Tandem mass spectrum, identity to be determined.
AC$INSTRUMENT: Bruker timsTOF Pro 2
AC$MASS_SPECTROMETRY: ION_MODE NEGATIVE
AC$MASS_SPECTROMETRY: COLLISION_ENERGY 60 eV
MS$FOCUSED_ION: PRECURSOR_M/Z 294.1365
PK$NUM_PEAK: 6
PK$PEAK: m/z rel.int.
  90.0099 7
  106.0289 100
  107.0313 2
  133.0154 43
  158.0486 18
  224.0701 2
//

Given [M-H]-, one obtains M = 294.1365 + 1.0073 = 295.1438 Da.
Within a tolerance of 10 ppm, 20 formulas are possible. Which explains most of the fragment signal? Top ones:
C16H17N5O +1.6 ppm, 99%
C13H18FN5O2 -2.3 ppm, 99%
C15H22ClN3O -4.6 ppm, 99%
Candidate C16H17N5O preferred (+1.6 ppm, RDBE 11); candidates such as C13H18FN5O2 achieve the same coverage only with more heteroatom kinds.
Going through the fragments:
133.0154 C5HN4O-, loss of C11H15N
90.0099 C4N3-, loss of C12H16N2O
Confirmed: N#Cc1cnn(C(=O)c2ccc(CN3CCCC3)cc2)c1N (C16H17N5O).
